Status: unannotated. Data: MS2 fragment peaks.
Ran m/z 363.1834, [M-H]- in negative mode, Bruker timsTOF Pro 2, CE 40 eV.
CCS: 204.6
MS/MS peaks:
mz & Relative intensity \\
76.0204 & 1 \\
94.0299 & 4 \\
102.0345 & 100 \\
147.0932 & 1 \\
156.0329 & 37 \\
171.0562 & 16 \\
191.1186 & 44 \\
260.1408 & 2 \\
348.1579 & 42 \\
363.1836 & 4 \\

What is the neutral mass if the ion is [M-H]-? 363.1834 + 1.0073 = 364.1907 Da.
formula_candidates=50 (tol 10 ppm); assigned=C21H24N4O2; error=+2.1 ppm; rdbe=12
Taking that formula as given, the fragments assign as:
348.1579 C20H20N4O2-, loss of a methyl radical (CH3)
191.1186 C11H15N2O-, loss of C10H8N2O
171.0562 C10H7N2O-, loss of C11H16N2O
156.0329 C9H4N2O-, loss of C12H19N2O
102.0345 C7H4N-, loss of C14H19N3O2
Assigned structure CC1CN(c2ccc(C(=O)NC(C)c3ccc(C#N)cc3)cn2)CC(C)O1; molecular formula C21H24N4O2.
